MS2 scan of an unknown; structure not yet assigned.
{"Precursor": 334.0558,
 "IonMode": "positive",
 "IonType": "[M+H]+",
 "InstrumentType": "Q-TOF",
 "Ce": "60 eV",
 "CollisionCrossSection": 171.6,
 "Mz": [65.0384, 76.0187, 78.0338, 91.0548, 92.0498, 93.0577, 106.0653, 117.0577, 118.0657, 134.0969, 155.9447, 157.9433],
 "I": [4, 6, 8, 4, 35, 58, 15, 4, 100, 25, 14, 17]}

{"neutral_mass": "333.0477", "formula": "C15H16BrN3O", "groups": "amide; pyridine; aryl bromide", "smiles": "CC(C)C(NC(=O)c1cncc(Br)c1)c1ccccn1"}
